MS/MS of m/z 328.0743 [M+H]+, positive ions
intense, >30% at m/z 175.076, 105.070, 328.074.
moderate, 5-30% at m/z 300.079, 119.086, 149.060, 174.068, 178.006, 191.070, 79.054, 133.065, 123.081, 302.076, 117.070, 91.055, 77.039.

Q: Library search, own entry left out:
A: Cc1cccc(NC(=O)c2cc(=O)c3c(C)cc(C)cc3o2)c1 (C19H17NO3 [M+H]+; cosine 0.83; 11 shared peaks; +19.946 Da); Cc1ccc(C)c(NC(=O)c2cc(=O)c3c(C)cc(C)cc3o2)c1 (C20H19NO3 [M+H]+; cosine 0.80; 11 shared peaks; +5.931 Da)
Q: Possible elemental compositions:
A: C11H20Cl2N3O2P (0.0 ppm), C18H14ClNO3 (+2.5 ppm), C11H19ClFN3OS2 (+8.6 ppm); 79 CHNOPSFCl formulas within 10 ppm
Q: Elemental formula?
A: C18H14ClNO3
Q: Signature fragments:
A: 77.039 = phenyl
Q: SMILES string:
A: Cc1ccc2c(=O)cc(C(=O)Nc3ccc(Cl)cc3)oc2c1C
Q: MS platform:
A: Bruker timsTOF Pro 2
Q: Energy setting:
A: 40 eV
Q: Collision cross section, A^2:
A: 179.1
